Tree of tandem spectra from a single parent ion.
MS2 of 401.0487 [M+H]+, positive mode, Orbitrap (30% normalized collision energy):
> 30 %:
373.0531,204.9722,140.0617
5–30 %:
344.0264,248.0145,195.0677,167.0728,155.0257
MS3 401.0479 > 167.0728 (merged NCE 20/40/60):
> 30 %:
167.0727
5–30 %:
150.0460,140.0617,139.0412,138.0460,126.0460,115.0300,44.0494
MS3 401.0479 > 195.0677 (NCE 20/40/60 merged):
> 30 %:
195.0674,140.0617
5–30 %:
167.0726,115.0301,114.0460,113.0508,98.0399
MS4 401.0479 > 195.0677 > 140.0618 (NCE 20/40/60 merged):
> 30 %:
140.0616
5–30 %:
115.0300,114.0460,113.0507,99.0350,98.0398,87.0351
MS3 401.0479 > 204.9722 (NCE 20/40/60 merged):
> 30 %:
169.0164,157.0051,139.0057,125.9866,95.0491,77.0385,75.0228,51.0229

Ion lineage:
C15H15ClFN4O4S+ -(C8H7ClO4S)-> C7H8FN4+
C15H15ClFN4O4S+ -(C7H7ClO3S)-> C8H8FN4O+ -(C2HNO)-> C6H7FN3+
C15H15ClFN4O4S+ -(C8H9FN4O)-> C7H6ClO3S+
Q: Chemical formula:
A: C15H14ClFN4O4S
Q: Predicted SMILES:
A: COc1ccc(S(=O)(=O)N2CCN(c3ncc(F)cn3)C(=O)C2)cc1Cl
